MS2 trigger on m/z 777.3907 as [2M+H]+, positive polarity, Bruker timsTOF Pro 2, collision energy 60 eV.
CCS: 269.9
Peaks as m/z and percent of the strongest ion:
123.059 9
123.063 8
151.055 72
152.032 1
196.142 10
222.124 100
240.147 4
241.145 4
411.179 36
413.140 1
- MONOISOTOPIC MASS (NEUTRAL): 388.1911
- What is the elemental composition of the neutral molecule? C20H25FN4O3
- Assign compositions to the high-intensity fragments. 222.124 C11H16N3O2+; 151.055 C9H8FO+; 123.059 C8H8F+
- Structure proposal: CC(C)c1nc(C2CCN(C(=O)NC3CCOc4ccc(F)cc43)CC2)no1
